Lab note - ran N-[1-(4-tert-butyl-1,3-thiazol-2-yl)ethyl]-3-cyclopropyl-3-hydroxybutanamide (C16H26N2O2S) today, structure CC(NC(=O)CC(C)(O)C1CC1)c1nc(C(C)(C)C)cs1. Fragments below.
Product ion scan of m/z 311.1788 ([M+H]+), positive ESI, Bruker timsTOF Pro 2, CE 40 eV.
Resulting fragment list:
+++, above 30% of base peak:
168.0846 [C9H14NS+]
++, 5-30%:
160.0372, 153.0611 [C8H11NS+], 81.0698 [C6H9+]
+, below 5%:
170.0805, 152.0530 [C8H10NS+], 109.0654 [C7H9O+], 79.0541 [C6H7+]
CCS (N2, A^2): 175.2
